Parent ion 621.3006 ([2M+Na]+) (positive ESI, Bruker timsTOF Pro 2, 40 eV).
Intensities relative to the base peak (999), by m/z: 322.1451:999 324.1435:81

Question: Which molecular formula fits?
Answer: C15H25NO3S
Question: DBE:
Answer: 4
